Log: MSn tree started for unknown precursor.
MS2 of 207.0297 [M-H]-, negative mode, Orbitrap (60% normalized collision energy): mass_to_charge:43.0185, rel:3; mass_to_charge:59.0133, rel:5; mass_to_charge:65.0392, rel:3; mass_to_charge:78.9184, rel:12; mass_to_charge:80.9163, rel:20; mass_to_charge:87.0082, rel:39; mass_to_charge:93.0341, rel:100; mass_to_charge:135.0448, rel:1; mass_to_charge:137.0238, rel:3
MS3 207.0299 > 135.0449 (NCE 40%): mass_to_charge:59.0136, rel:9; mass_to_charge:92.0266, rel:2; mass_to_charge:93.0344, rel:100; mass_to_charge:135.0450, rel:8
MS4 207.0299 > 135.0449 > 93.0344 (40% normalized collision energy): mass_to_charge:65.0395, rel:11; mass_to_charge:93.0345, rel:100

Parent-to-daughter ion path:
C10H7O5- -(C2O3)-> C8H7O2- -(C2H2O)-> C6H5O-
FORMULA: C10H8O5
SMILES: CC(=O)C(=O)Oc1ccccc1C(=O)O
